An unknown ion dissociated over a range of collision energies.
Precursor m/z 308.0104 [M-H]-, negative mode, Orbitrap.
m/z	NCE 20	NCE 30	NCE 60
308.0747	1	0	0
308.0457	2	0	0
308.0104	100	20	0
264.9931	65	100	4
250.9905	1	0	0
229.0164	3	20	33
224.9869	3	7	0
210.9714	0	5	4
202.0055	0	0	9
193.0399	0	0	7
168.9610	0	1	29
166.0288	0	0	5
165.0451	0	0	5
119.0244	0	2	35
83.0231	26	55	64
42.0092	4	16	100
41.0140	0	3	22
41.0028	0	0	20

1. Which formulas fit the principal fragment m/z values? 83.0231 CHN5-
2. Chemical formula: C12H9Cl2N5O
3. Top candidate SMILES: Clc1ccc(Cl)c(-c2ccc(CNc3nn[nH]n3)o2)c1
